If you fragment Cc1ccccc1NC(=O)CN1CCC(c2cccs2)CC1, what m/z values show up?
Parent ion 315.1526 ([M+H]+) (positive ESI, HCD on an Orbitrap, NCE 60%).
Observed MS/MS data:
42.0336:7 44.0493:100 70.0647:91 97.0102:6 109.0103:21 137.0417:12 180.0841:41
